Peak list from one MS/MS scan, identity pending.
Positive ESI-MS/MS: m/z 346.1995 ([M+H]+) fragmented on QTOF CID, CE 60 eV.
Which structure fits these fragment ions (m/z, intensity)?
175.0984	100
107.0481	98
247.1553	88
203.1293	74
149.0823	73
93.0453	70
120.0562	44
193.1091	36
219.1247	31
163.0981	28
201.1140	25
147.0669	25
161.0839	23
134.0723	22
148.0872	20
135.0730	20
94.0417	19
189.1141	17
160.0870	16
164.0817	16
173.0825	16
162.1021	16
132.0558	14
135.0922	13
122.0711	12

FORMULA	C16H23N7O2
SMILES	OCc1cn(C2CCCN(c3ccnc(N4CCOCC4)n3)C2)nn1
